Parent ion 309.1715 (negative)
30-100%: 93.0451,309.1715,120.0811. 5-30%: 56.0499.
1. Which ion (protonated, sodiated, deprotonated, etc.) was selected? [M-H]-
2. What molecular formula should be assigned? C18H22N4O
3. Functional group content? urea, benzene ring, pyridine
4. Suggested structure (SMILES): Cc1ccc(NC(=O)N(C)C2CN(c3ccccn3)C2)cc1C
5. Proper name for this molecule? 1-(3,4-dimethylphenyl)-3-methyl-3-[1-(pyridin-2-yl)azetidin-3-yl]urea
6. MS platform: Orbitrap ID-X
7. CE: 30% (normalized)
